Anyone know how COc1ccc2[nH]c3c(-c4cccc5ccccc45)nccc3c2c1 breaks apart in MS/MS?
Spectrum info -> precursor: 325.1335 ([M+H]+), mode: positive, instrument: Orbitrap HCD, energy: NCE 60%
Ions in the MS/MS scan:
msms = [(281.108,18,"C20H13N2+"),(282.115,100,"C20H14N2+"),(310.110,17,"C21H14N2O+"),(325.133,5,"C22H17N2O+")]
